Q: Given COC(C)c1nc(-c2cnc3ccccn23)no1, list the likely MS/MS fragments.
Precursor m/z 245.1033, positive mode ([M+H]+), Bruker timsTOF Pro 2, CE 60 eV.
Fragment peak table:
# Product m/z	abundance	annotation
78.0348	32
79.0421	11
90.0345	8
103.0297	2
117.0455	8	C7H5N2+
118.0533	6	C7H6N2+
143.0487	6
144.0564	100
160.0512	3
CCS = 155.2
